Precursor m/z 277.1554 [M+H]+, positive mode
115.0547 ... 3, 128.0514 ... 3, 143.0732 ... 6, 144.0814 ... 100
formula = C15H20N2O3
fragments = 144.0814 C10H10N+, 143.0732 C10H9N+
smiles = c1ccc2c(c1)c(C)cn2CC(=O)NC(C)(CO)CO
name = N-(1,3-dihydroxy-2-methylpropan-2-yl)-2-(3-methyl-1H-indol-1-yl)acetamide
instrument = Bruker timsTOF Pro 2
collision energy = 40 eV
